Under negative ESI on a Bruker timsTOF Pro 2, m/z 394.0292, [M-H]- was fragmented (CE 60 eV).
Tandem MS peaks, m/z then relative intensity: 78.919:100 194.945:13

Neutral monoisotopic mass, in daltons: 395.0368. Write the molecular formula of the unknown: C17H18BrNO5. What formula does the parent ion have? C17H17BrNO5-. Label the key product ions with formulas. 194.945 C8H4BrO-; 78.919 Br-. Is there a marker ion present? 78.919 = bromide. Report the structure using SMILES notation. O=C(O)CCN(C(=O)c1cc2cccc(Br)c2o1)C1CCOCC1.
